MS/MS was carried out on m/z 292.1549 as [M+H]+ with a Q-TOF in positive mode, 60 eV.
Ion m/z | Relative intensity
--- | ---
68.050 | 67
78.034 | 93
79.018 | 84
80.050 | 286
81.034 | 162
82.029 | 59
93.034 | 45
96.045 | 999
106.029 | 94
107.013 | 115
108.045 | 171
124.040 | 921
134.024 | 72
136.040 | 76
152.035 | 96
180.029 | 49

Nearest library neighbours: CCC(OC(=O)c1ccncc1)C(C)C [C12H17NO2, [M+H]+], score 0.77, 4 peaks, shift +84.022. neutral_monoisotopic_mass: 291.1471. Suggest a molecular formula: C16H21NO4. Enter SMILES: CC(C)Oc1ccc(C(=O)O)cc1NC(=O)C(C)C1CC1.
